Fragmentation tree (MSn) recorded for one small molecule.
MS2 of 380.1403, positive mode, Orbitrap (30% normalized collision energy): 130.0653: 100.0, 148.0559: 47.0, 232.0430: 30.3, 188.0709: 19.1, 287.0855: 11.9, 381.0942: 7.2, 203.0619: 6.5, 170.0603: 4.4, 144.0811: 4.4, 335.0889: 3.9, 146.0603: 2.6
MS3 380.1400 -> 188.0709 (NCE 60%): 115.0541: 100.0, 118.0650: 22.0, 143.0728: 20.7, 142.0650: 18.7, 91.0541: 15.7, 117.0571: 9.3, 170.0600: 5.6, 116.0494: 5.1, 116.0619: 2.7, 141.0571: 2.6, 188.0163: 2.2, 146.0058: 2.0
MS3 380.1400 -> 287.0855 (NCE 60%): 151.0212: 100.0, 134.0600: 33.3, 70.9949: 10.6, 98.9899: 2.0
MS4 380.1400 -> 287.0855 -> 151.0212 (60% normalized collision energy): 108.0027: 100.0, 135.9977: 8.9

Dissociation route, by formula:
C21H19FN3O3+ -(C10H9FN2O)-> C11H10NO2+
Q: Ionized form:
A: [M+H]+
Q: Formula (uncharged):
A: C21H18FN3O3
Q: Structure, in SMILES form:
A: c1cc2ccc(F)cc2n1CC(=O)NC(Cc1c[nH]c2ccccc12)C(=O)O
